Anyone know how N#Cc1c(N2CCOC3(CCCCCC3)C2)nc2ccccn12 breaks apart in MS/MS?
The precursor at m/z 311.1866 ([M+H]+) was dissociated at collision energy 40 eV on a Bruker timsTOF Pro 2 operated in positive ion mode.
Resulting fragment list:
mass=67.055;height=234 mass=78.034;height=30 mass=79.054;height=25 mass=81.070;height=94 mass=107.061;height=26 mass=109.101;height=207 mass=144.056;height=188 mass=158.072;height=137 mass=159.068;height=83 mass=171.067;height=327 mass=184.076;height=30 mass=185.083;height=999 mass=187.061;height=27 mass=187.096;height=34 mass=203.093;height=193 mass=215.093;height=95
